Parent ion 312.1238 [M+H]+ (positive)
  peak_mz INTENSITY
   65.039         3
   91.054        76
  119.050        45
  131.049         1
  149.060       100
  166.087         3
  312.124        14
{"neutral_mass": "311.1158", "formula": "C18H17NO4", "smiles": "O=C(NCCc1ccc2c(c1)OCO2)C1Cc2ccccc2O1", "instrument": "Bruker timsTOF Pro 2", "collision_energy": "stepped 20/40/60 eV", "ccs": "169.2"}
